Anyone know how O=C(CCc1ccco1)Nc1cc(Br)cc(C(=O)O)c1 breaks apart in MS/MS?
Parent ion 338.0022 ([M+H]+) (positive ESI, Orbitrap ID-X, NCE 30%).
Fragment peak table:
m/z 67.0538, 3; 81.0330, 100; 95.0487, 27; 197.9546, 13; 215.9651, 5; 319.9902, 6
